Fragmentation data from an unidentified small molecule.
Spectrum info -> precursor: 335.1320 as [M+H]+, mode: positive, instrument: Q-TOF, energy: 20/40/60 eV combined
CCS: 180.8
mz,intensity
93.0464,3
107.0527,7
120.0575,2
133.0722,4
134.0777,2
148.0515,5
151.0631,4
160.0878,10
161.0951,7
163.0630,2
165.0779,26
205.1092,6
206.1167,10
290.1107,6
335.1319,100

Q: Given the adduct [M+H]+, what is the neutral mass? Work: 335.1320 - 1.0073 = 334.1247 Da.
Elemental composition C16H16F2N4O2 (+1.8 ppm, RDBE 10), picked from 68 formulas within 10 ppm.
Interpretation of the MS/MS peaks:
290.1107 C15H14F2N3O+, loss of formamide (or NH3 + CO) (CH3NO)
161.0951 C11H13O+, loss of C5H4F2N4O
Observed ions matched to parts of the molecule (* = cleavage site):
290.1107 *c1cncc(N2CCC(Oc3ccc(F)cc3F)CC2)n1
Formula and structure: C16H16F2N4O2; NC(=O)c1cncc(N2CCC(Oc3ccc(F)cc3F)CC2)n1
